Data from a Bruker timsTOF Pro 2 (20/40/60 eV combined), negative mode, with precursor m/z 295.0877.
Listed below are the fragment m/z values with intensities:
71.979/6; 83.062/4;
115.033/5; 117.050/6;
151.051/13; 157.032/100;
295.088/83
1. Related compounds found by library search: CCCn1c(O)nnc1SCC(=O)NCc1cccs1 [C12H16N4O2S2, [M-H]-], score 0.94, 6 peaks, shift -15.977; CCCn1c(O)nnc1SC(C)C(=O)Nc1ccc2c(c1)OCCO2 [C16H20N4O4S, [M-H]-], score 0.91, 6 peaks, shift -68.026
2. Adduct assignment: [M-H]-
3. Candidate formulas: C12H16N4O3S (+2.2 ppm), C7H17ClN8OS (+5.1 ppm), C6H16ClF3N6O2 (-8.6 ppm), C12H13FN4O4 (+9.8 ppm); 42 CHNOPSFCl formulas within 10 ppm
4. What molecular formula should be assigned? C12H16N4O3S
5. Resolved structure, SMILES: CCCn1c(O)nnc1SCC(=O)NCc1ccco1
